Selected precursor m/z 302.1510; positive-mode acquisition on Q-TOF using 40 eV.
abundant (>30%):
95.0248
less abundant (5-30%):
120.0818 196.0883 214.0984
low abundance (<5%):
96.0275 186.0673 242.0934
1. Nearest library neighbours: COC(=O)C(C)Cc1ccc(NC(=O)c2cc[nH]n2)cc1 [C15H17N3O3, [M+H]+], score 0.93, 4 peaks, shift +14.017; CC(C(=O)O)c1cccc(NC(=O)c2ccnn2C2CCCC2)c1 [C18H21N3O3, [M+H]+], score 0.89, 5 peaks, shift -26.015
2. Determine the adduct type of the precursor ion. [M+H]+
3. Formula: C16H19N3O3
4. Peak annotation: 214.0984 C12H12N3O+; 120.0818 C8H10N+; 95.0248 C4H3N2O+
5. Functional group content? carboxylic acid; amide; benzene ring; pyrazole
6. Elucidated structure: CCCn1nccc1C(=O)Nc1cccc(C(C)C(=O)O)c1
